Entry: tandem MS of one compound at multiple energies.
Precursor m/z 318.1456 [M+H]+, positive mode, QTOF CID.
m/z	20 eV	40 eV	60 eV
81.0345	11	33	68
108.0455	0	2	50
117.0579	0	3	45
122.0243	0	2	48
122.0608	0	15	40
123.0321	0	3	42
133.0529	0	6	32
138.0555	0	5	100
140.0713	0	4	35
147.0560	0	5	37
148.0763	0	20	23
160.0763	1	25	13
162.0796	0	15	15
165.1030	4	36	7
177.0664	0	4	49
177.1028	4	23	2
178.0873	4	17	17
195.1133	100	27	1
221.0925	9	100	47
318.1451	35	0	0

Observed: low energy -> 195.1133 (C10H15N2O2+) base peak; high energy -> 138.0555 (C7H8NO2+) base peak.
Assigned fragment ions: 221.0925 C11H13N2O3+, 195.1133 C10H15N2O2+, 178.0873 C10H12NO2+, 177.1028 C10H13N2O+, 177.0664 C9H9N2O2+, 165.1030 C9H13N2O+, 162.0796 C9H10N2O+, 160.0763 C10H10NO+. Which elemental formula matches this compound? C16H19N3O4. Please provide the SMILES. COc1ccc(C2OCCC2NC(=O)NCc2ccco2)cn1.
